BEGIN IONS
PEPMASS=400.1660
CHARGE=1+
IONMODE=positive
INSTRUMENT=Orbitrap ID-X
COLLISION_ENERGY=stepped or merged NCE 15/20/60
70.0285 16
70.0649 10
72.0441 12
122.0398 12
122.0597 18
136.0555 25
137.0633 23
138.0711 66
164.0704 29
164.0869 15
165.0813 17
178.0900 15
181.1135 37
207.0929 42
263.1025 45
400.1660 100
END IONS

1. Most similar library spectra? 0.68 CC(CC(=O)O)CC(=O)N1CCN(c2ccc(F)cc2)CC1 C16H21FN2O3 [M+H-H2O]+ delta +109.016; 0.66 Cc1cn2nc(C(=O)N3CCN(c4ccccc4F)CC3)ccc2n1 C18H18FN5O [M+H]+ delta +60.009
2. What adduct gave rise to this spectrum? [M+H]+
3. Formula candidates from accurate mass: C17H27ClN5O2P (-0.9 ppm), C13H23F6N3O4 (-1.4 ppm), C21H22FN3O4 (-1.8 ppm), C11H23ClF5N7O (+3.6 ppm), C19H30ClN3S2 (+4.4 ppm); 57 CHNOPSFCl formulas within 5 ppm
4. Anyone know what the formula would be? C21H22FN3O4
5. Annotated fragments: 263.1025 C13H15N2O4+; 207.0929 C11H12FN2O+; 181.1135 C10H14FN2+; 164.0704 C9H10NO2+; 138.0711 C8H9FN+; 137.0633 C8H8FN+; 136.0555 C8H7FN+; 122.0597 C7H8NO+
6. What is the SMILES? CC1(C)Oc2ccc(NC(=O)C(=O)N3CCN(c4ccc(F)cc4)CC3)cc2O1
